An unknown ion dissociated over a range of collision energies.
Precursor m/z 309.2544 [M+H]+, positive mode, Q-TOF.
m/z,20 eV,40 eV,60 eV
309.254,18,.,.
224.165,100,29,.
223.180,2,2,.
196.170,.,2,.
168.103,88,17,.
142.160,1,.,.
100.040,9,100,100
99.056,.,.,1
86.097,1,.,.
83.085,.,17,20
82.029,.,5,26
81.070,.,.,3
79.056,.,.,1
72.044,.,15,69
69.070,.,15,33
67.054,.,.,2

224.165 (C13H22NO2+) dominates at low energy and 100.040 (C4H6NO2+) at high energy.
Question: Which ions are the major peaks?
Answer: 224.165 C13H22NO2+, 168.103 C9H14NO2+, 100.040 C4H6NO2+, 83.085 C6H11+, 82.029 C4H4NO+, 72.044 C3H6NO+, 69.070 C5H9+
Question: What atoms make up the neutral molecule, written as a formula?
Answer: C18H32N2O2
Question: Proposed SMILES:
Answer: O=C(CCC(=O)NC1CCCC1)NCCCC1CCCCC1
